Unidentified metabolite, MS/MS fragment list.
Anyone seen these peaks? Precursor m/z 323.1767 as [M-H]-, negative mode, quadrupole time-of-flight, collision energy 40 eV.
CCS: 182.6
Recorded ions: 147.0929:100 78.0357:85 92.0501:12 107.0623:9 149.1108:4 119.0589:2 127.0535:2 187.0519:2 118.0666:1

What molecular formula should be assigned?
C20H24N2O2
In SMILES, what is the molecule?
O=C(O)c1cccnc1CN(CCC)C1CCc2ccccc2C1
